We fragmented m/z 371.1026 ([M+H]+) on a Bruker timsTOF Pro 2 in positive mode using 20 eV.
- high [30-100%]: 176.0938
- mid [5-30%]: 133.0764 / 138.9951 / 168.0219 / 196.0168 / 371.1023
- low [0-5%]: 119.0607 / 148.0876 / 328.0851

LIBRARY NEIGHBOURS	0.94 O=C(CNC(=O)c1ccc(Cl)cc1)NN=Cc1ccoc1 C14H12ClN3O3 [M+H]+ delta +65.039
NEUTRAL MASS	370.0945
CANDIDATE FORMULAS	C19H18ClF3O2 (+1.6 ppm), C17H15ClN6O2 (+2.2 ppm), C11H17ClF2N6O4 (-4.0 ppm), C13H19N6O3PS (-6.4 ppm); 145 CHNOPSFCl formulas within 10 ppm
FORMULA	C17H15ClN6O2
SMILES	Cn1nnnc1-c1cccc(NC(=O)CNC(=O)c2cccc(Cl)c2)c1
NAME	2-[(3-chlorophenyl)formamido]-N-[3-(1-methyl-1H-1,2,3,4-tetrazol-5-yl)phenyl]acetamide
